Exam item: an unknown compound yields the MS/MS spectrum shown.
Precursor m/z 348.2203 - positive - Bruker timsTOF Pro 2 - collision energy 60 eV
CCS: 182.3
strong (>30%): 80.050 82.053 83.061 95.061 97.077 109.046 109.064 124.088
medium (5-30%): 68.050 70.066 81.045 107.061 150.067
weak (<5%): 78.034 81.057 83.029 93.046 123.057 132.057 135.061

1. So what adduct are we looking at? [M+H]+
2. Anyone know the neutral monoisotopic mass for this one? 347.2121
3. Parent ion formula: C18H27FN5O+
4. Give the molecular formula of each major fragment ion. 109.046 C7H6F+, 97.077 C5H9N2+, 95.061 C5H7N2+, 83.061 C4H7N2+, 82.053 C4H6N2+
5. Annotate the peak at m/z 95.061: C5H7N2+
6. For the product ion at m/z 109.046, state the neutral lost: C11H21N5O
7. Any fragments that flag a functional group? 109.046 = fluorobenzyl
8. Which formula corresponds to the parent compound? C18H26FN5O
9. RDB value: 8
10. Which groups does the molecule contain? tertiary amine, urea, benzene ring, pyrazole, aryl fluoride
11. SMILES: CN(C)C(CNC(=O)NCCCc1cccc(F)c1)c1cnn(C)c1
